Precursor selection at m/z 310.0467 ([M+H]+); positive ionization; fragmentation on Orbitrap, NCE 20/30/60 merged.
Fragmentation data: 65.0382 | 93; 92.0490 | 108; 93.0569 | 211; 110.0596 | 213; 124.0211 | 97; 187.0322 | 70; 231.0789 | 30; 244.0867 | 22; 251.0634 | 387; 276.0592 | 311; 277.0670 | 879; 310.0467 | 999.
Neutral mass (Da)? 309.0394. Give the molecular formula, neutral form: C16H11N3S2. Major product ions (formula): 187.0322 C10H7N2S+; 124.0211 C6H6NS+; 93.0569 C6H7N+; 92.0490 C6H6N+. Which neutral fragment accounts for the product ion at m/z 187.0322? C6H5NS. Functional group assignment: nitrile; thioether; pyridine; thiophene. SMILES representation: N#Cc1ccc(-c2cccs2)nc1SCc1ccccn1.
